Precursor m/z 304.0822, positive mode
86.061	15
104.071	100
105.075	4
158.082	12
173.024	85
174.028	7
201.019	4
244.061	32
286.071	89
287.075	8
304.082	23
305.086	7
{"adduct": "[M+H]+", "candidate_formulas": "C13H15F2NO3S (+2.8 ppm), C8H16ClF2N5OS (+5.6 ppm), C7H18ClN5O4S (-6.2 ppm); 47 CHNOPSFCl formulas within 10 ppm", "formula": "C13H15F2NO3S", "fragments": "286.071 C13H14F2NO2S+, 244.061 C11H12F2NOS+, 104.071 C4H10NO2+", "groups": "carboxylic acid, amide, thioether, benzene ring, aryl fluoride", "smiles": "CN(CCC(=O)O)C(=O)CCSc1cc(F)ccc1F", "instrument": "Bruker timsTOF Pro 2", "collision_energy": "20 eV", "ccs": "161.5"}
